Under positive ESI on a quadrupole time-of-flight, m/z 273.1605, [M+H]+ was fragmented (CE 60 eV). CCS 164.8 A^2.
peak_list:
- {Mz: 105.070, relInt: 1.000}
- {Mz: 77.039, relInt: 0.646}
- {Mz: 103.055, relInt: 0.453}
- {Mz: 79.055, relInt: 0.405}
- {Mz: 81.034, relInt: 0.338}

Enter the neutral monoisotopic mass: 272.1525. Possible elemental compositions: C7H22FN6O2P (+2.3 ppm), C16H20N2O2 (+2.7 ppm), C13H24ClF3 (+5.0 ppm); 14 CHNOPSFCl formulas within 10 ppm. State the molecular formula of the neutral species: C16H20N2O2. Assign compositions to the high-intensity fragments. 105.070 C8H9+, 103.055 C8H7+, 77.039 C6H5+. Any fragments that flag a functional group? 77.039 = phenyl. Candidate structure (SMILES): CC(c1ccccc1)N(C)CC(=O)NCc1ccco1.
